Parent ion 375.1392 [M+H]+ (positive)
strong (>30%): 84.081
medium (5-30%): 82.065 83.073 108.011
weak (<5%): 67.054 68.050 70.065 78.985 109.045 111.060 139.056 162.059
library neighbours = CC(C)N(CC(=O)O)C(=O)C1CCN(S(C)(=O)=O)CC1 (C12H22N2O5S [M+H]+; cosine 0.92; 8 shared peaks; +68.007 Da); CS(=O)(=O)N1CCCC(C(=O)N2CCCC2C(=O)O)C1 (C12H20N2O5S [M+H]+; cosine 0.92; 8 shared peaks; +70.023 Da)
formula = C16H23FN2O5S
smiles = CS(=O)(=O)N1CCC(N(CCOc2ccc(F)cc2)CC(=O)O)CC1
instrument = Bruker timsTOF Pro 2
collision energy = 60 eV
ccs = 187.2
